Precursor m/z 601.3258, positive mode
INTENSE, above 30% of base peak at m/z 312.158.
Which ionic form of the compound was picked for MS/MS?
[2M+Na]+
So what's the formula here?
C17H23NO3
Instrument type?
Bruker timsTOF Pro 2
CE:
20 eV
CCS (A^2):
256.0
